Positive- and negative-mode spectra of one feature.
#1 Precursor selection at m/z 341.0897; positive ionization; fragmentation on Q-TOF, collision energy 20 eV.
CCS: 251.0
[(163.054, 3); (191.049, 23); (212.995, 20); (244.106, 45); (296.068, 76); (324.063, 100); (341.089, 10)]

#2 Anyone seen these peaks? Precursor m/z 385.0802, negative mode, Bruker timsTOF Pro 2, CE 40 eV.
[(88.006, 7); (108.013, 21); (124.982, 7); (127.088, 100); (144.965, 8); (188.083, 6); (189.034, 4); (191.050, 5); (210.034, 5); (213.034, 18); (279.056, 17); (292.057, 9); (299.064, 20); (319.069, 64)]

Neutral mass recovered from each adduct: 340.0824 from 341.0897 as [M+H]+, 340.0820 from 385.0802 as [M+HCOO]-.
- Which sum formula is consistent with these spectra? C11H15F3N4O3S
- Interpreted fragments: from the [M+HCOO]- precursor, 319.069 C11H13F2N4O3S-, 292.057 C10H12F2N3O3S-, 279.056 C11H11N4O3S-, 127.088 C6H11N2O-, 108.013 C2H6NO2S-
- Give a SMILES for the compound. CC1CN(S(=O)(=O)c2cnn(CC(F)(F)F)c2)CC1C(N)=O
